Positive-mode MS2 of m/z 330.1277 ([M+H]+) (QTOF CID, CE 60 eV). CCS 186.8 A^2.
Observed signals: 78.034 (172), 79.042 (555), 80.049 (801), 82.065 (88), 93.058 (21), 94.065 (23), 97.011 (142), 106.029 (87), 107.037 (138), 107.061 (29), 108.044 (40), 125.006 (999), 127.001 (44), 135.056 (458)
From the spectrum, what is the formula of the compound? C17H19N3O2S. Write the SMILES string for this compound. Cc1ccc(C(=O)NC2CCN(C(=O)c3ccncc3)CC2)s1.
